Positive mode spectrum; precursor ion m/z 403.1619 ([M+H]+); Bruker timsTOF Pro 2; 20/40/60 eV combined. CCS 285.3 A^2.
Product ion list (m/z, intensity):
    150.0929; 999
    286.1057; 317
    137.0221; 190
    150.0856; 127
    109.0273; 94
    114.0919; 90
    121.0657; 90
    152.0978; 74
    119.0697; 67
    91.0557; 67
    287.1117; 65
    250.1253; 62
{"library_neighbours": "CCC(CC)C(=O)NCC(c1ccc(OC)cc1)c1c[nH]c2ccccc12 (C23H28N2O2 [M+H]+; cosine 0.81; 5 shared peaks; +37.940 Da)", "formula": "C22H21F3N2O2", "groups": "amide, methoxy, benzene ring, indole, trifluoromethyl", "smiles": "COc1ccc(C(CNC(=O)C2CC2C(F)(F)F)c2c[nH]c3ccccc23)cc1"}
